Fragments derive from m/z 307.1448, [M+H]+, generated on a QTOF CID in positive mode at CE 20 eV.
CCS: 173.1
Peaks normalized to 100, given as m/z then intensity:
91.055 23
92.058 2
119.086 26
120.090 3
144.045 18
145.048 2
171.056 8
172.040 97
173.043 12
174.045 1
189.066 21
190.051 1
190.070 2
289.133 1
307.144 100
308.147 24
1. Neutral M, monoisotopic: 306.1368
2. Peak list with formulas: 172.040 C10H6NO2+, 119.086 C9H11+, 91.055 C7H7+
3. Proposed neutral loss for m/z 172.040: C9H13N
4. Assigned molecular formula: C19H18N2O2
5. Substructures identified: amide; benzene ring; pyridine
6. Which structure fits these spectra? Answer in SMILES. CC(CNC(=O)c1cc2ccccc2c(=O)[nH]1)c1ccccc1
